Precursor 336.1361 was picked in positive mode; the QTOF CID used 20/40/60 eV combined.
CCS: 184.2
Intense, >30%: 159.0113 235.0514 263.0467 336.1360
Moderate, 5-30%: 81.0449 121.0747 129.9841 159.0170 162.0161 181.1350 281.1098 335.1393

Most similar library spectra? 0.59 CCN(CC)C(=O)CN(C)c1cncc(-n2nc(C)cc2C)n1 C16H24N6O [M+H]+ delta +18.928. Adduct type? [M+Na]+. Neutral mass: 313.1460. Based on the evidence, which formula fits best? C14H23N3O3S. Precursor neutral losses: C4H11N (diethylamine) to 263.0467. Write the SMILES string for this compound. CCc1cccc(NC(=O)CNS(=O)(=O)N(CC)CC)c1.
